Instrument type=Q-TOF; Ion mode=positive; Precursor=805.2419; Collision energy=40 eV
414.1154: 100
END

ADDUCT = [2M+Na]+
NEUTRAL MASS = 391.1256
FORMULA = C18H16F3N5O2
